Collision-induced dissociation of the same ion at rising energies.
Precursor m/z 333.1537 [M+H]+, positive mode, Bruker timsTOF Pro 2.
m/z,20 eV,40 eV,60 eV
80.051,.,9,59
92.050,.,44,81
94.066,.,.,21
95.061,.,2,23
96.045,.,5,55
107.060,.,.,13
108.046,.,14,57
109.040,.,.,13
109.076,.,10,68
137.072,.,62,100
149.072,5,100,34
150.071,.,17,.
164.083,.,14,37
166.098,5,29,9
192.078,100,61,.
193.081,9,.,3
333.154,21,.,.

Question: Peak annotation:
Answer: 192.078 C9H10N3O2+, 109.076 C6H9N2+, 109.040 C5H5N2O+, 107.060 C6H7N2+, 96.045 C5H6NO+
Question: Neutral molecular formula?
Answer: C14H19F3N4O2
Question: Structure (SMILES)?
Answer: CC(C)C(NC(=O)N1CCc2c(ncn(C)c2=O)C1)C(F)(F)F
